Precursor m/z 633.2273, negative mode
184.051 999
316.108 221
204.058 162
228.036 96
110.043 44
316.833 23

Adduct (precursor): [2M-H]-. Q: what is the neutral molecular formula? C16H16FN3O3. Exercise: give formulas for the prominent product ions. 204.058 C10H7FN3O-, 184.051 C10H6N3O-. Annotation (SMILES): O=C(O)c1ccc(F)c(NC(=O)c2ccn(C3CCCC3)n2)c1. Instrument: Bruker timsTOF Pro 2. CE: 60 eV. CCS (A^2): 236.7.
